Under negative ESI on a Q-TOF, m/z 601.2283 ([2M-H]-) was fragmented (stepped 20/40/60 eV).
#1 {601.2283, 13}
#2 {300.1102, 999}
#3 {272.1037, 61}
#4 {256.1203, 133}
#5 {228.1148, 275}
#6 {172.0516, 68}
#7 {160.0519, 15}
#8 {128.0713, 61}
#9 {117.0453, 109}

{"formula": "C14H15N5O3", "smiles": "O=C(O)C1CCCN(C(=O)c2ccc(-n3cnnn3)cc2)C1"}
